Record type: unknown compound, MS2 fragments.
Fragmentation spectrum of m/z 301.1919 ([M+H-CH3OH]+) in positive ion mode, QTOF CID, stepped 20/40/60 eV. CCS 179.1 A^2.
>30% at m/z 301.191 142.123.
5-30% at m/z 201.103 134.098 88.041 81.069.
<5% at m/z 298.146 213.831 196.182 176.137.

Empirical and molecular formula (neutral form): C19H28N2O3
Structural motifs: methoxy, urea, benzene ring
Write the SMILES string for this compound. COC(C)(CNC(=O)N1CCOCC2(CCC2)C1)c1ccccc1
Identify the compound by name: N-(2-methoxy-2-phenylpropyl)-6-oxa-9-azaspiro[3.6]decane-9-carboxamide
